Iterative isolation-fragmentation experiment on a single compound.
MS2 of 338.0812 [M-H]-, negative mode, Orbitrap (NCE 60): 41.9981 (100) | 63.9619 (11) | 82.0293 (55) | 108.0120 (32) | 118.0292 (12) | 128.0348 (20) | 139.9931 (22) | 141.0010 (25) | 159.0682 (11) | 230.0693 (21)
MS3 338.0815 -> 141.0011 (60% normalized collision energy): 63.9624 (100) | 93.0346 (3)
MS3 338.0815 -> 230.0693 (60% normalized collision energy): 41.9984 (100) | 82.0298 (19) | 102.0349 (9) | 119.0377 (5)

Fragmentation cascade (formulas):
C14H16N3O5S- -(C8H11N3O3)-> C6H5O2S-
C14H16N3O5S- -(C2H6NO2S)-> C12H10N2O3-
FORMULA: C14H17N3O5S
SMILES: CN(C)S(=O)(=O)c1ccc(C(=O)NC2CCC(=O)NC2=O)cc1
